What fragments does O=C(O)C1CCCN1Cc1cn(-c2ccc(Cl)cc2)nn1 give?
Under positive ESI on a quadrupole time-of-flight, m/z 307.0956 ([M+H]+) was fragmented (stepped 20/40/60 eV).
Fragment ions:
75.0234 49 C6H3+
77.0394 44 C6H5+
98.0969 54
101.0391 202
102.0467 149
111.0003 66 C6H4Cl+
116.0712 88 C5H10NO2+
129.0577 295
130.0654 106
131.0732 51
138.0116 44
164.0273 999
166.0427 63
233.0852 50
235.1003 181
261.0896 225 C13H14ClN4+
279.0906 250
307.0963 139 C14H16ClN4O2+
